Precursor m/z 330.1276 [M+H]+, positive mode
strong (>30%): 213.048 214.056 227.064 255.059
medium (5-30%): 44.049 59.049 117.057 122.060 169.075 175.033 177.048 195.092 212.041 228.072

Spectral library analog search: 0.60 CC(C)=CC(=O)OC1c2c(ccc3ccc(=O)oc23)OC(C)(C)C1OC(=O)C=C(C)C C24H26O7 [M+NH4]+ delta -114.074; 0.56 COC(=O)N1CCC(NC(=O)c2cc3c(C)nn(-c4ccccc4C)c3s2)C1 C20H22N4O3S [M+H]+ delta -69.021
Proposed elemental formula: C17H19N3O2S
Give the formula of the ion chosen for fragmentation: C17H20N3O2S+
Can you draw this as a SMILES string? COCCNC(=O)CCc1csc2nc(-c3ccccc3)cn12
Which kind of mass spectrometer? Orbitrap ID-X
Collision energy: NCE 60%
